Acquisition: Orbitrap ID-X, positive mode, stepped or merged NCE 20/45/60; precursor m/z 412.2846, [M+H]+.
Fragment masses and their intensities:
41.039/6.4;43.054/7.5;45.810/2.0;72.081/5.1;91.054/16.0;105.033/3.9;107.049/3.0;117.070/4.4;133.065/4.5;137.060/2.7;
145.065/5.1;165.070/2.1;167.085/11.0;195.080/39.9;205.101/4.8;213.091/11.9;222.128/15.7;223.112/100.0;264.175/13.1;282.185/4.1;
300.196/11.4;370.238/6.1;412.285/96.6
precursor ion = C26H38NO3+
fragments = 223.112 C16H15O+, 195.080 C14H11O+, 91.054 C7H7+
diagnostic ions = 91.054 = benzyl/tropylium
formula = C26H37NO3
rdbe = 9
class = Benzenoids > Benzene and substituted derivatives > Diphenylmethanes
groups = ester, alcohol, tertiary amine, benzene ring
smiles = CC(C)C(=O)Oc1ccc(CO)cc1C(CCN(C(C)C)C(C)C)c1ccccc1
name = Fesoterodine
